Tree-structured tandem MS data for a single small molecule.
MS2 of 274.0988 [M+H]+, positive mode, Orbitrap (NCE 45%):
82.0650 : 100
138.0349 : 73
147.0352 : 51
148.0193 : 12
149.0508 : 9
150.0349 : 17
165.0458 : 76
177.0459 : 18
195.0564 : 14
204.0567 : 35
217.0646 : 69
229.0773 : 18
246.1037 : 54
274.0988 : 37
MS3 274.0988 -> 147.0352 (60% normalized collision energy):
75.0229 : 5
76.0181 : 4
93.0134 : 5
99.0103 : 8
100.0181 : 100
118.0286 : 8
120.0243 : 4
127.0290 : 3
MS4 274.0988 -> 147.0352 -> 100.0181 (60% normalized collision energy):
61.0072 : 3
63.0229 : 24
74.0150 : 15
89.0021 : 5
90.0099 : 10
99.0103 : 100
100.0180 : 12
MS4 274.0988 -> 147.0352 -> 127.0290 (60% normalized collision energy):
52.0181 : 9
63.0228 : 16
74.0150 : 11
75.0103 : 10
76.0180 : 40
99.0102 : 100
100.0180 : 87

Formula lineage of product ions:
C14H13FN3O2+ -(C6H9NO2)-> C8H4FN2+ -(CH2FN)-> C7H2N+
C14H13FN3O2+ -(C6H9NO2)-> C8H4FN2+ -(FH)-> C8H3N2+
Molecular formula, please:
C14H12FN3O2
Elucidated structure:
CCCc1nc(-c2nc3cccc(F)c3c(=O)[nH]2)co1
